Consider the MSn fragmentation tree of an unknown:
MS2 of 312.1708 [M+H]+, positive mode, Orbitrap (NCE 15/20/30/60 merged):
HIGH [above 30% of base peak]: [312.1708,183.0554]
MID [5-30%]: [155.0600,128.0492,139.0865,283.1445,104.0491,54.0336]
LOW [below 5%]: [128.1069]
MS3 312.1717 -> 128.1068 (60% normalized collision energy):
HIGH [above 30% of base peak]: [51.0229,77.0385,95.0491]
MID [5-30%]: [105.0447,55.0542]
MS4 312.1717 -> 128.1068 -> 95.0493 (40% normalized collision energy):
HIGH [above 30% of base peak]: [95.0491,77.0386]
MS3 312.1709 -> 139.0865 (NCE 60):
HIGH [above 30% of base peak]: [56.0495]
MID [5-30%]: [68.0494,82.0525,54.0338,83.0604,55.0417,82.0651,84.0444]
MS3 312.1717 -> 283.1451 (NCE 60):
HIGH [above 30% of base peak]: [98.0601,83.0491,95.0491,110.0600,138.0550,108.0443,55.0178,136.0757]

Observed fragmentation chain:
C18H22N3O2+ -(C11H8N2O)-> C7H14NO+ -(CH7N)-> C6H7O+
C18H22N3O2+ -(CH3N)-> C17H19N2O2+
{"formula": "C18H21N3O2", "smiles": "c1ccc(-c2ncc(C(=O)N(CC)CC3CCCO3)cn2)cc1"}
